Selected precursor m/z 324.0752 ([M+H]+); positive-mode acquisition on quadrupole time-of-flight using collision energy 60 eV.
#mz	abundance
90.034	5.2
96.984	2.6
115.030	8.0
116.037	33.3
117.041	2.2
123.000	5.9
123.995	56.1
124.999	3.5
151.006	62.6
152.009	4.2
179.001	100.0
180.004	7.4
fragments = 179.001 C8H4ClN2O+, 151.006 C7H4ClN2+, 116.037 C7H4N2+
formula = C14H14ClN3O4
smiles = CC1CN(C(=O)c2cnn3cccc(Cl)c23)CC(C(=O)O)O1
